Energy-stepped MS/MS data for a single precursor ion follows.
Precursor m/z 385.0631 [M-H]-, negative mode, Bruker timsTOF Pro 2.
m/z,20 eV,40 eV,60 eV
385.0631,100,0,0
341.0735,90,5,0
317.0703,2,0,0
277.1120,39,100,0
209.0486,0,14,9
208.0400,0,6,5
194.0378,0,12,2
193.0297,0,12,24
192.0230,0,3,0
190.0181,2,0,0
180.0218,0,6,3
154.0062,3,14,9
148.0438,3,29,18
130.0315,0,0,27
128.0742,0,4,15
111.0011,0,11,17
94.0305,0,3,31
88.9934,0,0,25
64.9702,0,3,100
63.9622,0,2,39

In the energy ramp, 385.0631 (C16H18ClN2O5S-) starts as the base peak and 64.9702 (HO2S-) ends as it.
Question: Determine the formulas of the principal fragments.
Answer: 341.0735 C15H18ClN2O3S-; 194.0378 C10H9ClNO-; 154.0062 C7H5ClNO-; 148.0438 C5H10NO2S-; 130.0315 C8H4NO-; 111.0011 C6H4Cl-; 94.0305 C5H4NO-; 64.9702 HO2S-
Question: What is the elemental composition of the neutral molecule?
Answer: C16H19ClN2O5S
Question: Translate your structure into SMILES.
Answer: O=C(O)C1CCCN(S(=O)(=O)C2CN(C(=O)c3cccc(Cl)c3)C2)C1
